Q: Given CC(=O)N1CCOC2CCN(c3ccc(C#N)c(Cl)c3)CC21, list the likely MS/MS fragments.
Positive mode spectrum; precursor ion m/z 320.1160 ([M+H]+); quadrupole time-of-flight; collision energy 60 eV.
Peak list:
peak_mz;intensity
205.0535;0.29
181.0772;0.39
165.0225;1.00
164.0028;0.37
163.0069;0.60
135.9959;0.57
130.0516;0.28
129.0457;0.24
CCS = 174.7
